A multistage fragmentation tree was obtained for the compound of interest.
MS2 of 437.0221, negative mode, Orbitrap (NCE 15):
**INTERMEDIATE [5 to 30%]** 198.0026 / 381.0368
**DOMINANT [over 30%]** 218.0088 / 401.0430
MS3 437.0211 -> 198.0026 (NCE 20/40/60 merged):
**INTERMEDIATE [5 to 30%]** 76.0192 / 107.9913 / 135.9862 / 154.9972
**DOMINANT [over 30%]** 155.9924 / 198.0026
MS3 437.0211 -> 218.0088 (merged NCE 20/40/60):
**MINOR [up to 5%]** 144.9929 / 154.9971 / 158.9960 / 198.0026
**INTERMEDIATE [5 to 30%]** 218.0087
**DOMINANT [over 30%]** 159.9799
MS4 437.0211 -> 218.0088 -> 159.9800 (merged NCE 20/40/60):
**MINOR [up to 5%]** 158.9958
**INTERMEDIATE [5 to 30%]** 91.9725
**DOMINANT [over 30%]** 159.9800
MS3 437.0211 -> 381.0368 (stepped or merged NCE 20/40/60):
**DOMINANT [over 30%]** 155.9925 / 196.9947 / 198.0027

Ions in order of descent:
C16H16ClF2N2O4S2- -(C8H11ClFNO2S)-> C8H5FNO2S-
C16H16ClF2N2O4S2- -(C8H10ClNO2S)-> C8H6F2NO2S- -(C2H4NO)-> C6H2F2OS-
C16H16ClF2N2O4S2- -(ClFH2)-> C16H14FN2O4S2-
ADDUCT	[M+Cl]-
FORMULA	C16H16F2N2O4S2
CLASS	Benzene and substituted derivatives / Benzenesulfonamides
SMILES	NC(=O)COc1c(F)cc(SCCNS(=O)(=O)c2ccccc2)cc1F
NAME	PEPA
